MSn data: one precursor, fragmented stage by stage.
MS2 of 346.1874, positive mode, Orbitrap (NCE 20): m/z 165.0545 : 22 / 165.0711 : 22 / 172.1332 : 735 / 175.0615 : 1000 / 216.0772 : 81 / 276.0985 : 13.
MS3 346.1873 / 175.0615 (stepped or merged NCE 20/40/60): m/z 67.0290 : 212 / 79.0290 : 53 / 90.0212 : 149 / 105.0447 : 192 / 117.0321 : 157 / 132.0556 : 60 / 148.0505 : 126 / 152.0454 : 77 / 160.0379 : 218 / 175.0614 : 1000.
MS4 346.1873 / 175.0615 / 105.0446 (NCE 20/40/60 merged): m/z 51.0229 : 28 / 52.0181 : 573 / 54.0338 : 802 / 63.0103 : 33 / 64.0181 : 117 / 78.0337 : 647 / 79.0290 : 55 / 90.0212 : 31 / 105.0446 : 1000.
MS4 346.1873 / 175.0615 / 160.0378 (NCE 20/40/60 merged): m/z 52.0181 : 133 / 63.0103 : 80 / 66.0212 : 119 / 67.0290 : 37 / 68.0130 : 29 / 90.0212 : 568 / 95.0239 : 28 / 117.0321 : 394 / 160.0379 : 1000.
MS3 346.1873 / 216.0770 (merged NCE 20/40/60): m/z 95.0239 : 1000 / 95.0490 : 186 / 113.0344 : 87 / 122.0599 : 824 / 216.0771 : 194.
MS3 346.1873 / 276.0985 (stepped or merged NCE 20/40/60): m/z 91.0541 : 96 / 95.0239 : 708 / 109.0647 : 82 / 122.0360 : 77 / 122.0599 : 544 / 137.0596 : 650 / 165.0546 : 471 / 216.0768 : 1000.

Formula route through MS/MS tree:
C17H24N5O3+, minus C9H17NO2 gives C8H7N4O+, minus C2H2N2O gives C6H5N2+
C17H24N5O3+, minus C9H17NO2 gives C8H7N4O+, minus CH3 gives C7H4N4O+
Ion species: [M+H]+. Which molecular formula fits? C17H23N5O3. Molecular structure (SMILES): Cc1cc2nccc(NC(=O)N3CC(C)OC4(CCOCC4)C3)n2n1. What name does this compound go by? 2-methyl-N-{2-methylpyrazolo[1,5-a]pyrimidin-7-yl}-1,9-dioxa-4-azaspiro[5.5]undecane-4-carboxamide.
